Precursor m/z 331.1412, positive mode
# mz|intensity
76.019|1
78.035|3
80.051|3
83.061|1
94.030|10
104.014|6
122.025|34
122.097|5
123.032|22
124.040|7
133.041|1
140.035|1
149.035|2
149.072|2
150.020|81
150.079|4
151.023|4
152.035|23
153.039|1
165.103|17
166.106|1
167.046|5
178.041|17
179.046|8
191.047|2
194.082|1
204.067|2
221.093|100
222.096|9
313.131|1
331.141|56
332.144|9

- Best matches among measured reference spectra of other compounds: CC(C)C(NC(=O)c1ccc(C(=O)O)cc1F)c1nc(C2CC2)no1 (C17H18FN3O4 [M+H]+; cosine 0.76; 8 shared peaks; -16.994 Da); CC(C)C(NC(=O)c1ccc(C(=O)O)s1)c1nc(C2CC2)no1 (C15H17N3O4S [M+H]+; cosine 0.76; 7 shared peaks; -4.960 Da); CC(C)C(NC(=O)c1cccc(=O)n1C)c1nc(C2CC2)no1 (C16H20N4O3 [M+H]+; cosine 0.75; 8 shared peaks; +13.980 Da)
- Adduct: [M+H]+
- Elemental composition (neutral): C16H18N4O4
- Fragment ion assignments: 221.093 C11H13N2O3+, 150.020 C7H4NO3+, 122.025 C6H4NO2+
- Substructures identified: carboxylic acid; amide; pyridine
- SMILES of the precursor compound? CC(C)C(NC(=O)c1cncc(C(=O)O)c1)c1nc(C2CC2)no1
- Which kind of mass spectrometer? Bruker timsTOF Pro 2
- Which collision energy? stepped 20/40/60 eV
- CCS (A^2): 189.9
